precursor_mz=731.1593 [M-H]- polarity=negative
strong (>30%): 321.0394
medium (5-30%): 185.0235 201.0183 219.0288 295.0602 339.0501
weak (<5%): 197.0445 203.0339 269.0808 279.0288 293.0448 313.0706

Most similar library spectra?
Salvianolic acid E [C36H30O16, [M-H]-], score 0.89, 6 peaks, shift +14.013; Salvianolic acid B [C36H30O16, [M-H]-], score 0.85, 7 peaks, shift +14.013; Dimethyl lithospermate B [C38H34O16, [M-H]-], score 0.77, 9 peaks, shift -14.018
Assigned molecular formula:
C37H32O16
What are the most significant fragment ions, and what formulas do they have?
339.0501 C18H11O7-, 321.0394 C18H9O6-, 295.0602 C17H11O5-, 201.0183 C11H5O4-, 185.0235 C11H5O3-
Compound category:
2-arylbenzofuran flavonoids
Annotated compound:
9'-Methyl lithospermate B
Report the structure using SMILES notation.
COC(=O)C(Cc1ccc(O)c(O)c1)OC(=O)C=Cc1ccc(O)c2c1C(C(=O)OC(Cc1ccc(O)c(O)c1)C(=O)O)C(c1ccc(O)c(O)c1)O2
Instrument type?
Orbitrap ID-X
Collision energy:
NCE 30
